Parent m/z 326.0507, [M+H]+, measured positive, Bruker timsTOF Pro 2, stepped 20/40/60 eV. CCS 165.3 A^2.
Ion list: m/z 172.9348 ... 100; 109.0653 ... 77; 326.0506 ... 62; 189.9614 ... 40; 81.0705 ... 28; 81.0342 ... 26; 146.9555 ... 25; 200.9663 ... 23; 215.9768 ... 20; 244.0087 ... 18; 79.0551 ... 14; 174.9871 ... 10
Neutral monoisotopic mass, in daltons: 325.0426. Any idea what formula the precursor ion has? C13H17BrN3O2+. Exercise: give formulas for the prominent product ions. 189.9614 C4H5BrN3O+, 172.9348 C4H2BrN2O+, 109.0653 C7H9O+, 81.0705 C6H9+, 81.0342 C5H5O+. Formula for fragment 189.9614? C4H5BrN3O+. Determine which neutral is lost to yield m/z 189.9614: C9H12O. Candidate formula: C13H16BrN3O2. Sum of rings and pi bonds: 7. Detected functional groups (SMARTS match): amide, furan, pyrazole, aryl bromide. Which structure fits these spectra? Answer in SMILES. CCn1ncc(Br)c1C(=O)NC(C)Cc1ccco1.
